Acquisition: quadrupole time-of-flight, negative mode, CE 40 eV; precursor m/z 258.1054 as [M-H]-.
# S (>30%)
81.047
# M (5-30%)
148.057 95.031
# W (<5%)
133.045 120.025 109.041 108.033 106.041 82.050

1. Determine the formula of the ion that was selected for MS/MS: C14H13FN3O-
2. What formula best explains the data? C14H14FN3O
3. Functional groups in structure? amide, benzene ring, pyrazole, aryl fluoride
4. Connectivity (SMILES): Cc1[nH]ncc1C(=O)NC1(c2ccc(F)cc2)CC1
5. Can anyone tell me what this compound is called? N-[1-(4-fluorophenyl)cyclopropyl]-5-methyl-1H-pyrazole-4-carboxamide
